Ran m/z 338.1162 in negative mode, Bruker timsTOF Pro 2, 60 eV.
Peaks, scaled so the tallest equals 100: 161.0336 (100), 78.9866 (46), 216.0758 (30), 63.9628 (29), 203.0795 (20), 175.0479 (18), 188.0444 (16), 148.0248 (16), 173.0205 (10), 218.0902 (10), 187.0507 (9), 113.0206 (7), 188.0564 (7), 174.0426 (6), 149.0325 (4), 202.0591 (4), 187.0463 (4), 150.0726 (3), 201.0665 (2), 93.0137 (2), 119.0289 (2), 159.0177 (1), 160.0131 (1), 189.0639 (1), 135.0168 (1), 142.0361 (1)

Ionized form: [M-H]-
Suggest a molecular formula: C13H20F3N3O2S
Output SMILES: CS(=O)(=O)CCCN1CCCC(c2cc(C(F)(F)F)[nH]n2)C1
